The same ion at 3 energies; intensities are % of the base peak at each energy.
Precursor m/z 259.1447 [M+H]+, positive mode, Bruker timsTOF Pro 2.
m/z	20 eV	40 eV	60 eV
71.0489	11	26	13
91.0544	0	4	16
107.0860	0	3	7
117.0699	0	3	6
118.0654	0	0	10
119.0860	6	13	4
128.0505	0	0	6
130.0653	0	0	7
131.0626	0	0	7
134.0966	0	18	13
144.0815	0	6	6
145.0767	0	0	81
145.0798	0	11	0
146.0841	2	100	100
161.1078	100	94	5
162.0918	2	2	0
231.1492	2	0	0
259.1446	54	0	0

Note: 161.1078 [C10H13N2+] is the top peak at low CE, replaced by 146.0841 [C9H10N2+] once the energy is high.
FRAGMENTS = 161.1078 C10H13N2+, 146.0841 C9H10N2+, 145.0767 C9H9N2+, 119.0860 C9H11+, 91.0544 C7H7+, 71.0489 C4H7O+
FORMULA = C15H18N2O2
SMILES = C1CCOC1c1nc(Cc2cc(C)cc(C)c2)no1
NAME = 3-[(3,5-dimethylphenyl)methyl]-5-(oxolan-2-yl)-1,2,4-oxadiazole
